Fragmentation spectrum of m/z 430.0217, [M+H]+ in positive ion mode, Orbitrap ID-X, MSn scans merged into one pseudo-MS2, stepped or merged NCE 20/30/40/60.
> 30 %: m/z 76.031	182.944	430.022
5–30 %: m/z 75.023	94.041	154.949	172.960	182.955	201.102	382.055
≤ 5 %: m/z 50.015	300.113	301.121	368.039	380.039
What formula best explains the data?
C19H16BrN3O2S
Anyone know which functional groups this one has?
amide; benzene ring; pyrazole; aryl bromide
Candidate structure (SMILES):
[S+]1([O-])Cc2nn(-c3ccc(C)cc3)c(NC(=O)c3ccccc3Br)c2C1
